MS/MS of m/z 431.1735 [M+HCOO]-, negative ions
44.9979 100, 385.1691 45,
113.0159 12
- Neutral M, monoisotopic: 386.1754
- Determine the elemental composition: C20H23FN4O3
- Precursor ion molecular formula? C21H24FN4O5-
- Major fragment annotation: 385.1691 C20H22FN4O3-; 113.0159 C4H2FN2O-
- Note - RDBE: 11
- Functional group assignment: methoxy; urea; benzene ring; pyrrolidine; pyrimidine; aryl fluoride
- Give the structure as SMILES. O=C(Nc1cccc(OC)c1)N1CC2CCCC2(COc2ncc(F)cn2)C1
- Instrument: Orbitrap ID-X
- Energy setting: NCE 15%
